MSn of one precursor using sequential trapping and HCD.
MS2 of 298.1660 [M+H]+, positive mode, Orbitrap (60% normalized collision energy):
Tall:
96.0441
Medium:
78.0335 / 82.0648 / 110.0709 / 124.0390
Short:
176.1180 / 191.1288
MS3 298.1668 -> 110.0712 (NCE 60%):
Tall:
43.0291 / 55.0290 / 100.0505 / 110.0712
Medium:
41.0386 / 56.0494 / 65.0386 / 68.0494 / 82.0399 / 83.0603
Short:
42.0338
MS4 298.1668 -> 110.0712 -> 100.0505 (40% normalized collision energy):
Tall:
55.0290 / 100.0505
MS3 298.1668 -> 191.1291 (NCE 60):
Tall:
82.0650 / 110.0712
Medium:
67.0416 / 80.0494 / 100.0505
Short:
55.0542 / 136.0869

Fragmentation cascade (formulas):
C16H20N5O+ -(C11H12N2O)-> C5H8N3+
C16H20N5O+ -(C6H5NO)-> C10H15N4+
FORMULA: C16H19N5O
SMILES: O=C(c1ccccn1)N1CCC(c2nnc3n2CCC3)CC1
